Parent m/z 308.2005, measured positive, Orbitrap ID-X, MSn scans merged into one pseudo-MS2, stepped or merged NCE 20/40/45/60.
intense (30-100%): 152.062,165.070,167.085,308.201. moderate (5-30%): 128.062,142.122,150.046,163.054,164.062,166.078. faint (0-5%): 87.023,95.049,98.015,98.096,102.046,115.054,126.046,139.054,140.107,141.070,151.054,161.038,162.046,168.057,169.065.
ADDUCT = [M+H]+
FORMULA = C21H25NO
NAME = benztropine
SMILES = c1(C(OC2CC3CCC(C2)N3C)c2ccccc2)ccccc1
